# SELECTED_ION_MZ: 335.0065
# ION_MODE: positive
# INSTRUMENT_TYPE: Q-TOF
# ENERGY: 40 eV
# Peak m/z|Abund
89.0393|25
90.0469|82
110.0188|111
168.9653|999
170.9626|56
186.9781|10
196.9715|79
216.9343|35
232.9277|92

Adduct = [M+H]+
Formula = C11H15BrN2O3S
Name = (2R)-2-(4-bromo-2-methylbenzenesulfonamido)-N-methylpropanamide
Smiles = CNC(=O)C(C)NS(=O)(=O)c1ccc(Br)cc1C
